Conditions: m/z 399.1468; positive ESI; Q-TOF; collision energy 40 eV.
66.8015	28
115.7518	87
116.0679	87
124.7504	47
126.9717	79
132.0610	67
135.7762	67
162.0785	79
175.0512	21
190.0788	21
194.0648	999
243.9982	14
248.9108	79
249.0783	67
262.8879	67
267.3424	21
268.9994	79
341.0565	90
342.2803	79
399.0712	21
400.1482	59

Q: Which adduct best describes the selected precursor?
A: [M+Na]+
Q: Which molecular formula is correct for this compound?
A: C18H24N4O3S
Q: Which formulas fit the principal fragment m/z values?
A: 194.0648 C10H12NOS+
Q: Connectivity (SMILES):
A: COC1CC(c2nnc(C)o2)N(C(=O)c2sc(C3CCCC3)nc2C)C1
